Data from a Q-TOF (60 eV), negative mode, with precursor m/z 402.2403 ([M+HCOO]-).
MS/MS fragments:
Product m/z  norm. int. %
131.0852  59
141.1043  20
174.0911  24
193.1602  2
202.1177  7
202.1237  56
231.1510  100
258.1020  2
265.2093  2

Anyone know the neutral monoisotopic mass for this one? 357.2416. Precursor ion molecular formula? C22H32N3O4-. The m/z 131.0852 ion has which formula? C10H11-. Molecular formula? C21H31N3O2. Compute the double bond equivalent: 8. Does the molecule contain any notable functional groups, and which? amide; urea; benzene ring. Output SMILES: O=C(CCNC(=O)NC1CCCCC1)NCC1(c2ccccc2)CCC1.
